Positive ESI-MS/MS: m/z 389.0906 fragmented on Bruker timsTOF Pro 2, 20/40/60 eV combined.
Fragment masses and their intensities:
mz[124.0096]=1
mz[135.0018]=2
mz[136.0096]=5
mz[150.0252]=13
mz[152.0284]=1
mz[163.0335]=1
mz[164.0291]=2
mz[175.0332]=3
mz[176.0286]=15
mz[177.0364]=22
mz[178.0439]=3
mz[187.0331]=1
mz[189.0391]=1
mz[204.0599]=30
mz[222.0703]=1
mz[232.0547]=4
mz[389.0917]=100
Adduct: [M+H]+
Formula: C18H17FN4OS2
Name: N-[3-fluoro-4-(methylsulfanyl)phenyl]-1-{thieno[2,3-d]pyrimidin-4-yl}pyrrolidine-2-carboxamide
Smiles: CSc1ccc(NC(=O)C2CCCN2c2ncnc3sccc23)cc1F
